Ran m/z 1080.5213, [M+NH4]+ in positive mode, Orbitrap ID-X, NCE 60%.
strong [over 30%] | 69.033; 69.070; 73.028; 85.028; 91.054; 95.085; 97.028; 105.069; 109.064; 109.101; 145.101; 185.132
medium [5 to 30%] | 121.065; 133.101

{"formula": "C50H78O24", "smiles": "CC1CCC2(OC1)OC1CC3C4CCC5CC(OC6OC(CO)C(OC7OC(CO)C(O)C(OC8OCC(O)C(O)C8O)C7OC7OC(CO)C(O)C(O)C7O)C(O)C6O)C(O)CC5(C)C4=CC(=O)C3(C)C1C2C", "main_family": "Asparagaceae"}
